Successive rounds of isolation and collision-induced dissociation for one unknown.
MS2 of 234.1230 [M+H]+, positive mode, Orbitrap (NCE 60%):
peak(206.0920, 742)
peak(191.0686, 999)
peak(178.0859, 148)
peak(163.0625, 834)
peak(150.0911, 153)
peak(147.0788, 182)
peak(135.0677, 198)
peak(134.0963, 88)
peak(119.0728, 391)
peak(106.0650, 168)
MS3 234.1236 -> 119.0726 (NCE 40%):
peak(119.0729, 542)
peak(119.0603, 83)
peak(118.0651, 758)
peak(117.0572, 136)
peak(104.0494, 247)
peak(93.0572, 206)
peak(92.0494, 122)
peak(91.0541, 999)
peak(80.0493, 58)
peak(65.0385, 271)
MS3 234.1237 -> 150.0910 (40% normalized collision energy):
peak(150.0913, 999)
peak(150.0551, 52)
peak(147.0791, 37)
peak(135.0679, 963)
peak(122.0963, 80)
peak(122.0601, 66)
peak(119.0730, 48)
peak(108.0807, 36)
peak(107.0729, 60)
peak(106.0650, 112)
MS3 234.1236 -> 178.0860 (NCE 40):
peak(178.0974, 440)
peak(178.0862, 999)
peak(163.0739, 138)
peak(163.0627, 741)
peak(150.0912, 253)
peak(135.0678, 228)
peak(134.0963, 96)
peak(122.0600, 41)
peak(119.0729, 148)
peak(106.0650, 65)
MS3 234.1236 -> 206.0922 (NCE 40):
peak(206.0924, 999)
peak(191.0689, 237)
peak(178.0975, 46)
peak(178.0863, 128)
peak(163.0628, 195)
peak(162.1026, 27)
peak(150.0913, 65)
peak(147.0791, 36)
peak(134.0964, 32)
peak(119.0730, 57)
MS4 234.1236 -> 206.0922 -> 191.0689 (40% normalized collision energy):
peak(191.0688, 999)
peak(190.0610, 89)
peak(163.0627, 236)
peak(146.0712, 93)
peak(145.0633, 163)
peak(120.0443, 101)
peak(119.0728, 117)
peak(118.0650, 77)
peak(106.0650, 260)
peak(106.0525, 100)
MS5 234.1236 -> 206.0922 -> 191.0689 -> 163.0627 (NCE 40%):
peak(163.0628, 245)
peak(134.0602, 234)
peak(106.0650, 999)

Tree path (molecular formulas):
C12H16N3O2+ -(C2H4N2)-> C10H12NO2+
C12H16N3O2+ -(C2H4)-> C10H12N3O2+ -(CH3)-> C9H9N3O2+ -(N2)-> C9H9NO2+
Molecular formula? C12H15N3O2
Enter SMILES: C(C)c1cc(C(=O)O)c2c(C)nn(CC)c2n1
